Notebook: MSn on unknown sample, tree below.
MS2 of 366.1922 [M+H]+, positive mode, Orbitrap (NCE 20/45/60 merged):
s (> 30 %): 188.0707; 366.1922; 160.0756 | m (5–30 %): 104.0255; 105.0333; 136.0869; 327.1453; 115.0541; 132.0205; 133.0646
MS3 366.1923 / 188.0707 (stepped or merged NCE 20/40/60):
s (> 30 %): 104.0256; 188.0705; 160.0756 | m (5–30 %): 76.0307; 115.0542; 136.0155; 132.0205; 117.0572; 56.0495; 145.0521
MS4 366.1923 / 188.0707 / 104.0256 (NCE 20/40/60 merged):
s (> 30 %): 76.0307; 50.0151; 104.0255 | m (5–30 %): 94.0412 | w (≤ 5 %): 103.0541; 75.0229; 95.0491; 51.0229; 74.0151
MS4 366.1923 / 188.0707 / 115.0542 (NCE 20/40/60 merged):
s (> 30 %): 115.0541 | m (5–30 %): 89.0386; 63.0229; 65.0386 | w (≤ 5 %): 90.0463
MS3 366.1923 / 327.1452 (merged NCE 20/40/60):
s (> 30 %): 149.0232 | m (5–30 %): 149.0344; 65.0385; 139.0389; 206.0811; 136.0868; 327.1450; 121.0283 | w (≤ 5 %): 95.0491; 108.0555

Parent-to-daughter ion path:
C20H24N5O2+, minus C9H14N4 gives C11H10NO2+, minus C4H6NO gives C7H4O+
C20H24N5O2+, minus H7O2 gives C20H17N5+
formula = C20H23N5O2
smiles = C1CN(C(=O)c2ccc(C(=O)NC3CC3)cc2)CCN(c2cccnn2)C1
